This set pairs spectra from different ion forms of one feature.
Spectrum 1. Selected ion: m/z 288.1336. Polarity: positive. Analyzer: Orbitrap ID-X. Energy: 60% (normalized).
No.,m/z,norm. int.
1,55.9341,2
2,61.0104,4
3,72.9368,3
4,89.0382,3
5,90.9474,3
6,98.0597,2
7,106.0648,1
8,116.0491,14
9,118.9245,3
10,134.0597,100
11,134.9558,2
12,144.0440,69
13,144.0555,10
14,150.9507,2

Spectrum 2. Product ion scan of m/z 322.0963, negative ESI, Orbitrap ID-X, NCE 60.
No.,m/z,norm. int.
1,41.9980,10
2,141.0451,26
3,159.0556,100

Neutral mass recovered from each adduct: 287.1263 from 288.1336 as [M+H]+, 287.1269 from 322.0963 as [M+Cl]-.
Give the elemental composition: C15H17N3O3
Main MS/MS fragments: from the [M+Cl]- precursor, 159.0556 C9H7N2O-, 41.9980 CNO-
Annotated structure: C1CC(O)(C(N)=O)CCN1C(=O)c1cccc2cc[nH]c12
